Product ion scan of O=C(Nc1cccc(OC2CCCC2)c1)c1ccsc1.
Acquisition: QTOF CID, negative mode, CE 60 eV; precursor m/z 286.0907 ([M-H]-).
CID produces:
TALL:
134.0246 [C7H4NO2-],82.9968 [C4H3S-],216.0128 [C11H6NO2S-]
MEDIUM:
188.0174 [C10H6NOS-]
SHORT:
91.0203 [C6H3O-],184.0396,156.0459 [C10H6NO-],184.0439,155.0380 [C10H5NO-]
